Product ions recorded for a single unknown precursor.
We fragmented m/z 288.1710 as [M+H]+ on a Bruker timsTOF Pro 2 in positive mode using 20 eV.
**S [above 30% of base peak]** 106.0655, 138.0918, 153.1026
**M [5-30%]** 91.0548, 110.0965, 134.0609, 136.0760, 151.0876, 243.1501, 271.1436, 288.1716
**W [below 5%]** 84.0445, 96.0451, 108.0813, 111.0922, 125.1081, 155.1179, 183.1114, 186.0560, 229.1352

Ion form [M+H]+; neutral M computed as 288.1710 - 1.0073 = 287.1637.
Formula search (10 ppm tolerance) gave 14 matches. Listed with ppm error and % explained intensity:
C16H21N3O2 +1.2 ppm, 99%
C13H22FN3O3 -2.8 ppm, 97%
C9H18FN9O +6.6 ppm, 99%
Tied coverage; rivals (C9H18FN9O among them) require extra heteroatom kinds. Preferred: C16H21N3O2, +1.2 ppm, RDBE 8.
Peak-by-peak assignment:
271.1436 C16H19N2O2+, loss of ammonia (H3N)
243.1501 C15H19N2O+, loss of formamide (or NH3 + CO) (CH3NO)
153.1026 C8H13N2O+, loss of C8H9NO
138.0918 C8H12NO+, loss of C8H10N2O
136.0760 C8H10NO+, loss of C8H12N2O
106.0655 C7H8N+, loss of C9H14N2O2
91.0548 C7H7+, loss of C9H15N3O2; benzyl/tropylium
Portions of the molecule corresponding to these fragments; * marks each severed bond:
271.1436 *C(C(=O)NC1CC(=O)N(C2CC2C)C1)c1ccccc1
153.1026 *NC1CC(=O)N(C2CC2C)C1
138.0918 *C1CC(=O)N(C2CC2C)C1
106.0655 *C(N)c1ccccc1
Pretty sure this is CC1CC1N1CC(NC(=O)C(N)c2ccccc2)CC1=O - formula checks out as C16H21N3O2.
